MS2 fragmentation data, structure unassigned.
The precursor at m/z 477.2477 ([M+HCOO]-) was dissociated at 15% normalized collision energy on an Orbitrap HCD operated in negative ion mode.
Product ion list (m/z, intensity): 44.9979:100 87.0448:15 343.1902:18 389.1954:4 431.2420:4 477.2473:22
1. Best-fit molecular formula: C25H36O6
2. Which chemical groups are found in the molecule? ester; ketone; alcohol; steroid-type tetracycle
3. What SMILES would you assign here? CCCC(=O)OC1(C(=O)CO)CCC2C3CCC4=CC(=O)CCC4(C)C3C(O)CC21C
4. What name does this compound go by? hydrocortisone butyrate
